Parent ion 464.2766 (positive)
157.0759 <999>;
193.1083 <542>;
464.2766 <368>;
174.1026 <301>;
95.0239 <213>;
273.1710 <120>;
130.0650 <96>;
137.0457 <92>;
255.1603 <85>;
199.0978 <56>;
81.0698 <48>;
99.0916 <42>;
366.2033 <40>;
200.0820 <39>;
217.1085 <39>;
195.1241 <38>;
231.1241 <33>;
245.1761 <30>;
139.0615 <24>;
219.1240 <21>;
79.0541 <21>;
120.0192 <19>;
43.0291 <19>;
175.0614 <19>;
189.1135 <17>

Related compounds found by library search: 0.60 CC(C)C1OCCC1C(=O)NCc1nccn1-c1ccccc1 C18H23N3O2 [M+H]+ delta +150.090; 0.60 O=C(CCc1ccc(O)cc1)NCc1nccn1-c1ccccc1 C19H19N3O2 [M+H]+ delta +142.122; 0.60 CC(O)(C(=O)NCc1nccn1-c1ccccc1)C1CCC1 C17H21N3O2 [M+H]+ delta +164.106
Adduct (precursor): [M+H]+
Formula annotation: C25H33N7O2
Likely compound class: Azoles / Imidazoles
Inferred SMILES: CCCCNc1ncc(C(=O)NCc2ccc(-n3ccnc3)cc2)c(NC2CCC(O)CC2)n1
MS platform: Orbitrap ID-X
Energy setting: stepped or merged NCE 20/60
